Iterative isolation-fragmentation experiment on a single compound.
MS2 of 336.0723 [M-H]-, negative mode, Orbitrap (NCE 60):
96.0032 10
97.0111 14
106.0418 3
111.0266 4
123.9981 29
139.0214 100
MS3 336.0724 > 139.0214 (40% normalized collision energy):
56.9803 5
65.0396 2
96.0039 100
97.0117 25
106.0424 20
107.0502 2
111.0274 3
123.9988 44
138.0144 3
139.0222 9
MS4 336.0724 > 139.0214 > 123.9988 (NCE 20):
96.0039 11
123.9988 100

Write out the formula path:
C16H18NO3S2- -(C9H11NO2S)-> C7H7OS- -(CH3)-> C6H4OS-
Formula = C16H19NO3S2
Smiles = CC(=O)c1ccc(CCNS(=O)(=O)Cc2cccc(C)c2)s1
Name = N-(2-(5-acetylthiophen-2-yl)ethyl)-1-(m-tolyl)methanesulfonamide
